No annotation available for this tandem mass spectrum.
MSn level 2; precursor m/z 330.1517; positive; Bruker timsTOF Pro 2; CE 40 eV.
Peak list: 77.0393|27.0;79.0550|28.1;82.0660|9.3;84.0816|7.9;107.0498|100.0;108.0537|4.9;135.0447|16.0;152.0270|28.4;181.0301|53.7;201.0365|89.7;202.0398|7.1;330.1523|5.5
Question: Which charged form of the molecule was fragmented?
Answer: [M+H]+
Question: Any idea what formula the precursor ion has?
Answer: C16H22F2NO4+
Question: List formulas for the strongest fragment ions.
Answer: 201.0365 C9H7F2O3+, 181.0301 C9H6FO3+, 152.0270 C8H5FO2+, 84.0816 C5H10N+, 82.0660 C5H8N+
Question: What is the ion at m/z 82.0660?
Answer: C5H8N+
Question: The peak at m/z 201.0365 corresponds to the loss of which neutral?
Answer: C7H15NO
Question: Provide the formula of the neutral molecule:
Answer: C16H21F2NO4
Question: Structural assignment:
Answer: CCOCC1CCN(Cc2ccc(CO)c3c2OC(F)(F)O3)C1
